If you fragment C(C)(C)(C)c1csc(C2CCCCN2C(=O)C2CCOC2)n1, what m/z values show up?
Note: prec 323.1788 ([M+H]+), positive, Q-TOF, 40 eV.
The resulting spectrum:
strong (>30%): 70.0655 [C4H8N+] 84.0811 [C5H10N+] 142.0692 [C7H12NS+] 208.1160 [C12H18NS+]
medium (5-30%): 71.0495 [C4H7O+] 99.0445 [C5H7O2+] 154.0697 [C8H12NS+] 156.0849 [C8H14NS+] 193.0915 [C11H15NS+] 225.1427 [C12H21N2S+] 323.1793 [C17H27N2O2S+]
weak (<5%): 152.0536 [C8H10NS+] 168.1030 [C9H14NO2+] 180.0849 [C10H14NS+] 196.1158 [C11H18NS+] 210.1133
Ion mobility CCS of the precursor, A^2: 173.5
